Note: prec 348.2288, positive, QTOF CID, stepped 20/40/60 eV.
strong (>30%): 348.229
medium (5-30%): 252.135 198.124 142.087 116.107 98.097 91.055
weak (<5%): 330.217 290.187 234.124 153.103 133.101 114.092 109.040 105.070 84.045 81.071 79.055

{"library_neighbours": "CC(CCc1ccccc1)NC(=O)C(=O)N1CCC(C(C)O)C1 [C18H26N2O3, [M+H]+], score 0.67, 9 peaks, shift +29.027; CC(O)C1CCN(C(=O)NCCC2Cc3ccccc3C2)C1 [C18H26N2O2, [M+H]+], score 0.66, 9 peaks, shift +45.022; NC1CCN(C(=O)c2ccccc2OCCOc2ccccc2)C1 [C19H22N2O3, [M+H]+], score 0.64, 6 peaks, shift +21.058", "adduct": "[M+H]+", "formula": "C19H29N3O3", "groups": "amide, morpholine", "smiles": "CC1CN(C(=O)Cc2noc(C3CC3C3CCCCC3)n2)CC(C)O1"}
